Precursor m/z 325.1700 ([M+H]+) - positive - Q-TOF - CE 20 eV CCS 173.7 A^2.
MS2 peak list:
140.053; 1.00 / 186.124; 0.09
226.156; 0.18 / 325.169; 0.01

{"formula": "C15H24N4O2S", "groups": "amide; secondary amine; piperazine; thiazole", "smiles": "CC(=O)N1CCN(C(=O)CNC(C)(C)c2ncc(C)s2)CC1", "name": "1-(4-acetylpiperazin-1-yl)-2-{[2-(5-methyl-1,3-thiazol-2-yl)propan-2-yl]amino}ethan-1-one"}
